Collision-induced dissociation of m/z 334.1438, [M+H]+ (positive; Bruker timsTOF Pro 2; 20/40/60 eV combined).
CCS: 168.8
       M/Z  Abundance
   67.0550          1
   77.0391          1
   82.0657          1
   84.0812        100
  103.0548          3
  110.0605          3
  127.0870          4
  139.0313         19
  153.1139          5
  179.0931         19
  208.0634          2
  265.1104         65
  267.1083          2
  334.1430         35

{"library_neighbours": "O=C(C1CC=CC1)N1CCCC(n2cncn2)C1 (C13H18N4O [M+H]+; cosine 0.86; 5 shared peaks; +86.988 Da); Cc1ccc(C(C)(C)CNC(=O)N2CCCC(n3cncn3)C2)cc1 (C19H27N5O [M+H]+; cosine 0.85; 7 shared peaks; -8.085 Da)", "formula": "C16H20ClN5O", "precursor_ion": "C16H21ClN5O+", "fragments": "265.1104 C14H18ClN2O+; 179.0931 C8H11N4O+; 153.1139 C7H13N4+; 139.0313 C8H8Cl+; 127.0870 C6H11N2O+; 84.0812 C5H10N+", "smiles": "Cc1ccc(Cl)cc1CNC(=O)N1CCCC(n2cncn2)C1"}
